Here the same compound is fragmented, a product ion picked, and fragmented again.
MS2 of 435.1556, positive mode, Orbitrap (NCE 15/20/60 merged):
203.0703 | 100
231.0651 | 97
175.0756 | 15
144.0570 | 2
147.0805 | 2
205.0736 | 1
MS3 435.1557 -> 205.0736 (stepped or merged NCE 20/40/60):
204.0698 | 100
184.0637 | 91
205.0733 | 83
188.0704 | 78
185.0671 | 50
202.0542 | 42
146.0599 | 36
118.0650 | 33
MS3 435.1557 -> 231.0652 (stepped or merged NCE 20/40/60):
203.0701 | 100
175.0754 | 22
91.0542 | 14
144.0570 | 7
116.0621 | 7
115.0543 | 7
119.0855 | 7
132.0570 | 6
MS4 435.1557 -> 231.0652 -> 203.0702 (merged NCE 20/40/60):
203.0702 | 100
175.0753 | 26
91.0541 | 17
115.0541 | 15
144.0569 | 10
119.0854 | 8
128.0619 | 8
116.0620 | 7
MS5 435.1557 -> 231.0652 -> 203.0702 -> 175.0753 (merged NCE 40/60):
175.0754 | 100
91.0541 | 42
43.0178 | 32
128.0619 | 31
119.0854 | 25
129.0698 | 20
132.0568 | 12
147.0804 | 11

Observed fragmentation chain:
C24H23N2O6+ -(C13H12NO3)-> C11H11NO3+
C24H23N2O6+ -(C11H12N2O2)-> C13H11O4+ -(CO)-> C12H11O3+ -(CO)-> C11H11O2+
Adduct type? [M+H]+. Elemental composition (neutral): C24H22N2O6. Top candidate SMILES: Cc1cc(O)c2c(C)c(CC(=O)NC(Cc3c[nH]c4ccccc34)C(=O)O)c(=O)oc2c1.
